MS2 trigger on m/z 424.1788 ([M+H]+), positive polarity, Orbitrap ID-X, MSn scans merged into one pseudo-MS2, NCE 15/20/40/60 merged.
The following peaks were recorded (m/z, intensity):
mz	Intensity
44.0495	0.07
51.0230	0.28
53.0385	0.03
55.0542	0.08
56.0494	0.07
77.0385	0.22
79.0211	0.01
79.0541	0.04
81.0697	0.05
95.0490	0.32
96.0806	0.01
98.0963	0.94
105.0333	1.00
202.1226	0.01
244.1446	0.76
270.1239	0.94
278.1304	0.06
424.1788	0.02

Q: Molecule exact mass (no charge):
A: 423.1707
Q: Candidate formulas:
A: C22H22FN5O3 (+2.0 ppm), C14H23F6N5O3 (+2.4 ppm), C22H25N5O2S (-3.2 ppm); 72 CHNOPSFCl formulas within 5 ppm
Q: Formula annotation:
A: C22H22FN5O3
Q: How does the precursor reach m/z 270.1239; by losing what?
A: C7H7FN2O
Q: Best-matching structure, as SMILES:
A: NC(=O)c1cc(NC(=O)N2CCCCCC2c2noc(-c3ccccc3)n2)ccc1F
